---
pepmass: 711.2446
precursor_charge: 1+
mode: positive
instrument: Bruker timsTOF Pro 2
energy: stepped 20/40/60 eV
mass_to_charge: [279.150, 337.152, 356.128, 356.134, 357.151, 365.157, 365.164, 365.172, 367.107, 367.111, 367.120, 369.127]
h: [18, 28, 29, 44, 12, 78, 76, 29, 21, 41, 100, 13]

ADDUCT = [2M+Na]+
FORMULA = C17H17FN4O3
